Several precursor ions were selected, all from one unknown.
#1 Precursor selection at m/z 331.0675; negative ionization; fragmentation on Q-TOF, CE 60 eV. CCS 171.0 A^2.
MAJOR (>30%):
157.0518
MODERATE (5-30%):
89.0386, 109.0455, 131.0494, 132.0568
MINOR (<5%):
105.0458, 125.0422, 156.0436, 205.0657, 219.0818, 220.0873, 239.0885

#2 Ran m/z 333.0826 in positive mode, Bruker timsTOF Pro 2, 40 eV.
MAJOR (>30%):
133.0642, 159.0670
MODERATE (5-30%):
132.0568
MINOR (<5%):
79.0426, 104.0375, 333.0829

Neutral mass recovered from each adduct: 332.0748 from 331.0675 as [M-H]-, 332.0753 from 333.0826 as [M+H]+.
State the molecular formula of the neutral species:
C15H13FN4O2S
Give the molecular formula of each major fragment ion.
from the [M-H]- precursor, 157.0518 C8H5N4-, 109.0455 C7H6F-, 89.0386 C7H5-
Give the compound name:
2-fluoro-4-methyl-N-[4-(1H-pyrazol-1-yl)pyridin-3-yl]benzene-1-sulfonamide
Structural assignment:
Cc1ccc(S(=O)(=O)Nc2cnccc2-n2cccn2)c(F)c1
